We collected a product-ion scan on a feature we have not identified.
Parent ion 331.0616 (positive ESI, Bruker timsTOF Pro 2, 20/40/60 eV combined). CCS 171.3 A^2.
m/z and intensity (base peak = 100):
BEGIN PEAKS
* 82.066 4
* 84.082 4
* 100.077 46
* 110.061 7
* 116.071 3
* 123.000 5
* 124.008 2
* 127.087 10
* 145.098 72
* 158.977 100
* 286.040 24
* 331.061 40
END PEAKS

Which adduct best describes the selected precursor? [M+H]+. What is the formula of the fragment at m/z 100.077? C5H10NO+. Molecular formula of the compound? C14H16Cl2N2O3. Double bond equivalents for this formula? 7. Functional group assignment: amide, alcohol, benzene ring, piperidine, aryl chloride. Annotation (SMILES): NC(=O)C1(O)CCCN(C(=O)Cc2ccc(Cl)cc2Cl)C1. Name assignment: 1-[2-(2,4-dichlorophenyl)acetyl]-3-hydroxypiperidine-3-carboxamide.
